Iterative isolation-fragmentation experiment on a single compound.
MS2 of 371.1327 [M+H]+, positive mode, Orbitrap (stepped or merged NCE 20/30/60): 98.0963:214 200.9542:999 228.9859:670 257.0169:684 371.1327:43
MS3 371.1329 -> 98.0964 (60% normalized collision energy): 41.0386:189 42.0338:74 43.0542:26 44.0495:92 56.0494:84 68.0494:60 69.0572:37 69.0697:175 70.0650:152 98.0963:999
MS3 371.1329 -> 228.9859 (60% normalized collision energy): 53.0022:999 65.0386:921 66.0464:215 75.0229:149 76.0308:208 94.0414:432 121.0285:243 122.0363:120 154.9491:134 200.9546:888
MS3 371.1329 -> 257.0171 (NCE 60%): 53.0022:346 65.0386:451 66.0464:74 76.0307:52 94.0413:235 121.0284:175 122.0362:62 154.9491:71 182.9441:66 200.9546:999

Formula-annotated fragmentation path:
C17H28BrN2O2+ -(C11H16BrNO2)-> C6H12N+
C17H28BrN2O2+ -(C8H18N2)-> C9H10BrO2+
C17H28BrN2O2+ -(C6H14N2)-> C11H14BrO2+
formula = C17H27BrN2O2
smiles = CCOc1cc(CNCC2CCNCC2)cc(Br)c1OCC
